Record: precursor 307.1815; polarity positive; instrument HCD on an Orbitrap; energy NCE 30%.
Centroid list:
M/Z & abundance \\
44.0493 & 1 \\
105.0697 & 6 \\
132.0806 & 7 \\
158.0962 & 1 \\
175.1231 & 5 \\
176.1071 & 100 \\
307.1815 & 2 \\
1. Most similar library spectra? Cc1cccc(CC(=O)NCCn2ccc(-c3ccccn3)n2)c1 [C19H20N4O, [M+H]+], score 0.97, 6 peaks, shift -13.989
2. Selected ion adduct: [M+H]+
3. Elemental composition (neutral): C20H22N2O
4. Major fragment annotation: 176.1071 C11H14NO+; 132.0806 C9H10N+; 105.0697 C8H9+
5. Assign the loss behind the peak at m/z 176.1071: C9H9N
6. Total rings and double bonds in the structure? 11
7. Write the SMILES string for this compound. Cc1cccc(CC(=O)NCCn2c(C)cc3ccccc32)c1
